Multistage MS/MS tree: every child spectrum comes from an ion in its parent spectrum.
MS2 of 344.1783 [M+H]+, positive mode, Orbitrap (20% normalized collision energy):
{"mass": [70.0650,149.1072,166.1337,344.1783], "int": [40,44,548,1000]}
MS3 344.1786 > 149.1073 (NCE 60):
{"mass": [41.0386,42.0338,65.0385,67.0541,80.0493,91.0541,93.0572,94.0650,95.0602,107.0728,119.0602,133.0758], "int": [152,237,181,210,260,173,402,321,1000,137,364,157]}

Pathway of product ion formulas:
C19H26N3OS+ -(C10H13NOS)-> C9H13N2+
1. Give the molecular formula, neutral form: C19H25N3OS
2. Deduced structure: C(CC(=O)N1CCCC(c2cnn(C)c2)C1)c1ccc(SC)cc1
